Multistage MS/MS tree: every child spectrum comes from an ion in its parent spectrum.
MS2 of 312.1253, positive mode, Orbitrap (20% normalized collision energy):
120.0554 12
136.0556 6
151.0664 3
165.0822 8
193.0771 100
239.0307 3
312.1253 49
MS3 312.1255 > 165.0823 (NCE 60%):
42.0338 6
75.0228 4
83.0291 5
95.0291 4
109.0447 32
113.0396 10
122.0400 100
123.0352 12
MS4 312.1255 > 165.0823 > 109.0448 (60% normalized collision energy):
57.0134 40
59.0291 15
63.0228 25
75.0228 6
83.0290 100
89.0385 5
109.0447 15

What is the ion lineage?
C16H15FN5O+ -(C7H5N3O)-> C9H10FN2+ -(C2H4N2)-> C7H6F+
Precursor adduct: [M+H]+. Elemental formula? C16H14FN5O. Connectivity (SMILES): CC(=NNC(=O)Cn1nc2ccccc2n1)c1ccc(F)cc1.
